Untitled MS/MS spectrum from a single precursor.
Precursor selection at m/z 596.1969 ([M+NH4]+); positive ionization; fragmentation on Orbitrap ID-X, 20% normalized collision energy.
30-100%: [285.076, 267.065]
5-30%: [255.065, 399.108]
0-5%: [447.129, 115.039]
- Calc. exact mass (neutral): 578.1636
- Which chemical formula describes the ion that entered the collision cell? C27H34NO14+
- The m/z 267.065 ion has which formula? C16H11O4+
- Lost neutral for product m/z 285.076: C11H21NO9
- Based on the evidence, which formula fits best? C27H30O14
- Which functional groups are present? ketone; alcohol; methoxy; glycoside; benzene ring
- SMILES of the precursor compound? O=C1c2ccccc2C(=O)c2cc(OC3OC(COC4OCC(O)C(O)C4O)C(O)C(O)C3O)c(CO)c(OC)c21
- Structure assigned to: damnacanthol-3-O-beta-primeveroside
- Taxonomic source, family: Rubiaceae
